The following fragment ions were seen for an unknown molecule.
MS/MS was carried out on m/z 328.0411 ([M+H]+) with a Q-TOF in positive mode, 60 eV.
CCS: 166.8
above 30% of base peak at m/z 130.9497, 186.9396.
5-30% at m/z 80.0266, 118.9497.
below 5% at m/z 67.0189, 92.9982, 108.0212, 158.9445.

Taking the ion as [M+H]+, the neutral mass is 328.0411 - 1.0073 = 327.0338 Da.
The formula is C11H14BrN5O2 (+2.3 ppm, RDBE 7).
Top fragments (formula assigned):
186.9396 C6H4BrO2+, loss of C5H11N5
130.9497 C4H4Br+, loss of C7H11N5O2
118.9497 C3H4Br+, loss of C8H11N5O2
Observed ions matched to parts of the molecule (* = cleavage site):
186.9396 *C(=O)c1oc(Br)cc1C
Note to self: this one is CCCC(NC(=O)c1oc(Br)cc1C)c1nnn[nH]1, C11H14BrN5O2.
